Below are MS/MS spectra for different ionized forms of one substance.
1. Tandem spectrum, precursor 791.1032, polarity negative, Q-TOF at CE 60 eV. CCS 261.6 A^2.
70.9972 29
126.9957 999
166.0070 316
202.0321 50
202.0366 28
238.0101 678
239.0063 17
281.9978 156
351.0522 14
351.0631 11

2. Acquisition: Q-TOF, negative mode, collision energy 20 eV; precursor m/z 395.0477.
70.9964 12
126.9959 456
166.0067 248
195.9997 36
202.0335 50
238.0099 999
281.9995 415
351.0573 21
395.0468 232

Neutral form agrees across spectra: 396.0552 from 791.1032 as [2M-H]-; 396.0550 from 395.0477 as [M-H]-.
Q: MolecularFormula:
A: C17H17ClN2O5S
Q: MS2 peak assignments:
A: from the [2M-H]- precursor, 238.0101 C11H9ClNOS-, 126.9957 C6H4ClO-
Q: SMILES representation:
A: Cc1nc(COc2ccc(Cl)cc2)sc1C(=O)N1CCOCC1C(=O)O
